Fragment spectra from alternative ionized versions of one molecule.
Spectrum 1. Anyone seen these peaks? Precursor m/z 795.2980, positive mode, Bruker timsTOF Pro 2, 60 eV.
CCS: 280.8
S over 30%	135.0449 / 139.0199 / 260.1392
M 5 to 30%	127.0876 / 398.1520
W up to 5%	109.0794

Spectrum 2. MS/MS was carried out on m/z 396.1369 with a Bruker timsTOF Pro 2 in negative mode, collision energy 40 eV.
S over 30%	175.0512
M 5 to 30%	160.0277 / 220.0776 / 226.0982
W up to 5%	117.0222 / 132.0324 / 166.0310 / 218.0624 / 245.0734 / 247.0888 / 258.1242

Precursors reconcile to 397.1454 from 795.2980 as [2M+H]+; 397.1442 from 396.1369 as [M-H]-.
formula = C21H20FN3O4
fragments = from the [2M+H]+ precursor, 260.1392 C14H18N3O2+
smiles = COc1ccccc1-c1nc(C2CCN(C(=O)c3ccc(O)cc3F)CC2)no1
